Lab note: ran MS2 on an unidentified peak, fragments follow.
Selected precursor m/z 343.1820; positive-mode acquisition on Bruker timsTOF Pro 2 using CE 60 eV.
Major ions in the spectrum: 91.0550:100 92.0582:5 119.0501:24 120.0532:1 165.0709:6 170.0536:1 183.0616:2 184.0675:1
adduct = [M+H]+
formula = C20H23FN2O2
smiles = CN(C)Cc1cccc(C(=O)N2CC(O)CC2c2ccc(F)cc2)c1
